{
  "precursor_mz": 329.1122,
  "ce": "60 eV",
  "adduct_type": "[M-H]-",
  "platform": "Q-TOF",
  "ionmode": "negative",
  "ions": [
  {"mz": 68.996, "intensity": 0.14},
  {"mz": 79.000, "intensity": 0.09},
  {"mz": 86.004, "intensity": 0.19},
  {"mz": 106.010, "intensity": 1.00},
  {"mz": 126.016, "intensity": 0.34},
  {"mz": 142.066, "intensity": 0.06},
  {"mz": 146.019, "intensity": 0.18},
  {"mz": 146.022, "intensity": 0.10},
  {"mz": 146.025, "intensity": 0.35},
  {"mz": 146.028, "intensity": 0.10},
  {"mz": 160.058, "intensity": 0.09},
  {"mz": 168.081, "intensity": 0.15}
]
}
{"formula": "C15H17F3N2O3", "smiles": "O=C(O)CCC1CCCN(C(=O)c2ncccc2C(F)(F)F)C1", "name": "3-{1-[3-(trifluoromethyl)pyridine-2-carbonyl]piperidin-3-yl}propanoic acid"}
